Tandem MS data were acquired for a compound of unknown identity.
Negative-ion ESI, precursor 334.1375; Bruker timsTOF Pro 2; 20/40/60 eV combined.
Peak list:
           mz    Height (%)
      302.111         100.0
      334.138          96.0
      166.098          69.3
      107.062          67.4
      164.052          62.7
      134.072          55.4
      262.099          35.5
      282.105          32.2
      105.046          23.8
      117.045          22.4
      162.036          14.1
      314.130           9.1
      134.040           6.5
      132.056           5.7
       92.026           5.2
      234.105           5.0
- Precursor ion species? [M-H]-
- Suggest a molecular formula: C17H19F2N3O2
- Assigned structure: COC1CC(c2ncc[nH]2)N(C(=O)CCc2cccc(F)c2F)C1
